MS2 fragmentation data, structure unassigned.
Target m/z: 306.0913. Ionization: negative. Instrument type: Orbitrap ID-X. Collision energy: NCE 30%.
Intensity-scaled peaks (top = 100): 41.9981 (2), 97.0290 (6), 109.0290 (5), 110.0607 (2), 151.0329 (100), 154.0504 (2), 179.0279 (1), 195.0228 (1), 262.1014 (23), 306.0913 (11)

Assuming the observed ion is [M-H]-, M is 306.0913 + 1.0073 = 307.0986 Da.
Considering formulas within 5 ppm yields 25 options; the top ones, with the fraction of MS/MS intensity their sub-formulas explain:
C13H19ClFNO4 -0.3 ppm, 100%
C12H19FNO5P +0.3 ppm, 100%
C14H17N3O3S -1.6 ppm, 100%
Equal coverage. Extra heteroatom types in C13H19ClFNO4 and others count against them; C14H17N3O3S stands (-1.6 ppm, RDBE 8).
Reading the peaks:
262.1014 C13H16N3OS-, loss of carbon dioxide (CO2)
151.0329 C7H7N2S-, loss of C7H9NO3
109.0290 C6H5O2-, loss of C8H11N3OS
97.0290 C5H5O2-, loss of C9H11N3OS
Annotated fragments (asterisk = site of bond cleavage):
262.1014 *CC1CCN(C(=O)c2cc3c(C)nn(C)c3s2)C1
151.0329 *c1cc2c(C)nn(C)c2s1
In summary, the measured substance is Cc1nn(C)c2sc(C(=O)N3CCC(CC(=O)O)C3)cc12, of composition C14H17N3O3S.
